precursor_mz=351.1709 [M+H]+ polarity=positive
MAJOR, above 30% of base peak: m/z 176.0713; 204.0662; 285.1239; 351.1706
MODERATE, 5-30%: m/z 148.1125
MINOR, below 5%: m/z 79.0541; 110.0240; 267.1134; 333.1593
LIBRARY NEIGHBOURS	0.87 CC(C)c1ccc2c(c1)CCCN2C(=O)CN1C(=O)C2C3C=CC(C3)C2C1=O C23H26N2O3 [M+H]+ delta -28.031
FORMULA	C21H22N2O3
FRAGMENTS	285.1239 C16H17N2O3+, 204.0662 C11H10NO3+, 176.0713 C10H10NO2+, 148.1125 C10H14N+, 110.0240 C5H4NO2+
SMILES	O=C(CN1C(=O)C2C3C=CC(C3)C2C1=O)Nc1cccc2c1CCCC2
INSTRUMENT	Bruker timsTOF Pro 2
COLLISION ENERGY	20 eV
CCS	181.0
